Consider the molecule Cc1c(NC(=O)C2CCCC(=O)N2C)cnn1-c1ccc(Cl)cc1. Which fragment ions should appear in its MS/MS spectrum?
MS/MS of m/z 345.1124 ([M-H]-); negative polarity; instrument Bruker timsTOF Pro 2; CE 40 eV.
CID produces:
<peaks>
126.011:72
135.996:43
150.012:77
152.026:142 "C9H2N3-"
154.088:41
155.080:216
155.086:75
164.015:71
164.026:107
177.022:32 "C9H6ClN2-"
179.039:524 "C9H8ClN2-"
180.025:61
191.001:553
205.014:228
206.025:44
207.032:102
218.012:31 "C10H5ClN3O-"
232.028:999 "C11H7ClN3O-"
318.106:212
345.116:361
</peaks>
Collision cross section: 188.7
